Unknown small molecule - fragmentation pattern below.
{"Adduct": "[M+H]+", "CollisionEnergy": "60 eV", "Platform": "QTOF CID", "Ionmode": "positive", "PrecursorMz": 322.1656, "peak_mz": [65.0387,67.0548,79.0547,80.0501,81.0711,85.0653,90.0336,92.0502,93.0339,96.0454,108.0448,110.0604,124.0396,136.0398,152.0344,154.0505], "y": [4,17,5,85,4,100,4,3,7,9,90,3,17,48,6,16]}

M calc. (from [M+H]+): 322.1656 - 1.0073 = 321.1583 Da
26 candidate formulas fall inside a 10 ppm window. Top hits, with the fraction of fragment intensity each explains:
C17H23NO5 +2.2 ppm, 96%
C11H24N5O4P +5.4 ppm, 85%
C15H20FN5O2 -5.5 ppm, 92%
C16H24N3O2P -7.1 ppm, 93%
The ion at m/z 154.0505 discriminates the candidates: C17H23NO5 gives C7H8NO3+, while C16H24N3O2P offers no subformula.
The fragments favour C17H23NO5 (+2.2 ppm; RDBE 7).
So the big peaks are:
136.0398 C7H6NO2+, loss of C10H18O3
124.0396 C6H6NO2+, loss of C11H18O3
108.0448 C6H6NO+, loss of C11H18O4
85.0653 C5H9O+, loss of C12H15NO4
80.0501 C5H6N+, loss of C12H18O5
Name: 3-[2-(oxan-2-yl)acetamido]-4-(propan-2-yloxy)benzoic acid; Formula: C17H23NO5; SMILES: CC(C)Oc1ccc(C(=O)O)cc1NC(=O)CC1CCCCO1
Remember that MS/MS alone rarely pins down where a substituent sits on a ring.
